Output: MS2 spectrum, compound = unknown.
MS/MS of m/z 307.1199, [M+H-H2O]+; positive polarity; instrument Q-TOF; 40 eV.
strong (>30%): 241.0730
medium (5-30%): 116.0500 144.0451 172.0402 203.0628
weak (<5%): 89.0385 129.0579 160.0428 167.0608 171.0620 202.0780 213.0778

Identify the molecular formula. C17H16N4O3. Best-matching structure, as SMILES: C1=CC2CC1C(C(=O)O)C2C(=O)Nc1cccc(-n2ccnn2)c1. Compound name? 3-{[3-(1H-1,2,3-triazol-1-yl)phenyl]carbamoyl}bicyclo[2.2.1]hept-5-ene-2-carboxylic acid.
